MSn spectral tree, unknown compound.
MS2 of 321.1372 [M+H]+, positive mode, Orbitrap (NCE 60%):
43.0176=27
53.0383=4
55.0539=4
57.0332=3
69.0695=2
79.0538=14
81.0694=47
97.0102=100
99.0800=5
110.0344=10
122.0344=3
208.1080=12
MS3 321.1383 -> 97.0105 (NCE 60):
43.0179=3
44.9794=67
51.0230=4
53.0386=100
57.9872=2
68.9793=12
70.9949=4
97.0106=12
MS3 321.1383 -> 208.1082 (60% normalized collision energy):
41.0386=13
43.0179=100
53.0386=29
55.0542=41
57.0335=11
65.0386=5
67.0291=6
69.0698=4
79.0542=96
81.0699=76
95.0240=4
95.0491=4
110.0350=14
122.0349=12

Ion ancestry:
C15H21N4O2S+ -(C10H16N4O2)-> C5H5S+
C15H21N4O2S+ -(C5H7NS)-> C10H14N3O2+
{"formula": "C15H20N4O2S", "smiles": "O=C(NCc1cccs1)Nc1cnn(CC2CCCCO2)c1"}
